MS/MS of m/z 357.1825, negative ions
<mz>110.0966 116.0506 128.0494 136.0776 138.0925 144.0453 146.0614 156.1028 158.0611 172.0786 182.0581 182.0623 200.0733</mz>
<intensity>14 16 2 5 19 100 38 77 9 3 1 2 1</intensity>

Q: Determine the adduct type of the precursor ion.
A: [M-H]-
Q: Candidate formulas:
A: C11H28FN6O4P (+1.1 ppm), C20H26N2O4 (+1.4 ppm), C16H30F3O3P (+3.7 ppm), C11H31N6O3PS (-5.1 ppm), C16H32ClFO5 (-6.8 ppm); 54 CHNOPSFCl formulas within 10 ppm
Q: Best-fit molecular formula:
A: C20H26N2O4
Q: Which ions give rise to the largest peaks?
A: 158.0611 C10H8NO-; 156.1028 C8H14NO2-; 146.0614 C9H8NO-; 144.0453 C9H6NO-; 138.0925 C8H12NO-; 136.0776 C8H10NO-; 116.0506 C8H6N-; 110.0966 C7H12N-
Q: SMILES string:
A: O=C1Nc2ccccc2CC1CCC(=O)N1CCCCC1CCC(=O)O
Q: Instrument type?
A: Bruker timsTOF Pro 2
Q: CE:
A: 60 eV
Q: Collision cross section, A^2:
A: 193.5
